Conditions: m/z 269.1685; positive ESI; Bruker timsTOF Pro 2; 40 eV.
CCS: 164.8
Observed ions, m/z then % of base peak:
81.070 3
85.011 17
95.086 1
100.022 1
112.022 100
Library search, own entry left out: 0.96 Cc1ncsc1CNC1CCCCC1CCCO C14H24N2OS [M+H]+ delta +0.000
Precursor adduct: [M+H]+
Top-ranked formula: C14H24N2OS
Fragment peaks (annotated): 112.022 C5H6NS+
Proposed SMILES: Cc1ncsc1CNC(CCO)C1CCCCC1
Which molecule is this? 3-cyclohexyl-3-{[(4-methyl-1,3-thiazol-5-yl)methyl]amino}propan-1-ol
